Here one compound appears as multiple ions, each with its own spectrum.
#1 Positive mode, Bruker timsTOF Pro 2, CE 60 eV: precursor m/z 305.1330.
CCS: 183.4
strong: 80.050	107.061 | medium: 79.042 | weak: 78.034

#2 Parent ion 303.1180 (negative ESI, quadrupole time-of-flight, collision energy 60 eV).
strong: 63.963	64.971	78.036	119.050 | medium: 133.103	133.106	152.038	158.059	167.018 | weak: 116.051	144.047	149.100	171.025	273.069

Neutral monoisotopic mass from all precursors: 304.1257 from 305.1330 as [M+H]+, 304.1253 from 303.1180 as [M-H]-.
Q: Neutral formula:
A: C16H20N2O2S
Q: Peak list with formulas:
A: from the [M+H]+ precursor, 107.061 C6H7N2+; 80.050 C5H6N+; 79.042 C5H5N+; 78.034 C5H4N+
Q: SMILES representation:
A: CCC(C)c1ccc(S(=O)(=O)NCc2ccncc2)cc1
Q: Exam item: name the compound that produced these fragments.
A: 4-(butan-2-yl)-N-[(pyridin-4-yl)methyl]benzene-1-sulfonamide
